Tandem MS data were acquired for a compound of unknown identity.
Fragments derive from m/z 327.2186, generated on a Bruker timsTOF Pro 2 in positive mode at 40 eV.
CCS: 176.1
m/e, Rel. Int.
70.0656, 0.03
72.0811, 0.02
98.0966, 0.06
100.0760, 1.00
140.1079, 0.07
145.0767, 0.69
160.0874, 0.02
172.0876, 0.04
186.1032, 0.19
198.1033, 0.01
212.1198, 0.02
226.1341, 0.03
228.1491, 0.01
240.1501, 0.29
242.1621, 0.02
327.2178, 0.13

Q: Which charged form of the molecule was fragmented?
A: [M+H]+
Q: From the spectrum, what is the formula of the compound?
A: C19H26N4O
Q: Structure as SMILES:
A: Cc1cccc2c(N3CCCC(CN4CCOCC4)C3)ncnc12
